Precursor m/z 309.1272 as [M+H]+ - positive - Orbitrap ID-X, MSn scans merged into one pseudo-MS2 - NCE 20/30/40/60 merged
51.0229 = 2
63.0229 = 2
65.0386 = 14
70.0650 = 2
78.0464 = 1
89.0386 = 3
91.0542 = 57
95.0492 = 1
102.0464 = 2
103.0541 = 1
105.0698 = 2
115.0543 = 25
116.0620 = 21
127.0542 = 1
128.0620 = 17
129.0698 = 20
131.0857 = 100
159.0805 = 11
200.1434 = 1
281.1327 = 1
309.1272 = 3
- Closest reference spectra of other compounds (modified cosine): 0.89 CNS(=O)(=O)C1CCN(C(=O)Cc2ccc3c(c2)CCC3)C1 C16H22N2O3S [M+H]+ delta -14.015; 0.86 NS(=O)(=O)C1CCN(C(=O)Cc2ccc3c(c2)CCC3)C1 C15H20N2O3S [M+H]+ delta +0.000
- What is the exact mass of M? 308.1195
- Write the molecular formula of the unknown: C15H20N2O3S
- Indicative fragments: 70.0650 = pyrrolinium (proline/pyrrolidine immonium)
- State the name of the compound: 1-[1-(3-methylphenyl)cyclopropanecarbonyl]pyrrolidine-3-sulfonamide
- Compound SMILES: Cc1cccc(C2(C(=O)N3CCC(S(N)(=O)=O)C3)CC2)c1
